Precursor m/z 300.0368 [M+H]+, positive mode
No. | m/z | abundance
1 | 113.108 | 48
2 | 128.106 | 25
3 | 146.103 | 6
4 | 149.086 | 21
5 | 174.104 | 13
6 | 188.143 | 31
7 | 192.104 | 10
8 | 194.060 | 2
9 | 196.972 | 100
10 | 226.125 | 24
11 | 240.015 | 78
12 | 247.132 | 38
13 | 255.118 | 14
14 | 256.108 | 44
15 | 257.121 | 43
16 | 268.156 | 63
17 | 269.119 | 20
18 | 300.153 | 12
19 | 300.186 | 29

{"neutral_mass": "299.0286", "candidate_formulas": "C10H7F2N5O2S (+2.2 ppm), C12H13NO4S2 (+3.1 ppm), C9H12ClF2N3O2S (-3.9 ppm); 55 CHNOPSFCl formulas within 10 ppm", "formula": "C12H13NO4S2", "fragments": "240.015 C10H10NO2S2+; 196.972 C8H5O2S2+", "name": "(3R)-3-(1-benzothiophene-2-sulfonamido)butanoic acid", "smiles": "O=S(=O)(NC(C)CC(=O)O)c1cc2ccccc2s1", "instrument": "Bruker timsTOF Pro 2", "collision_energy": "20 eV", "ccs": "229.0"}
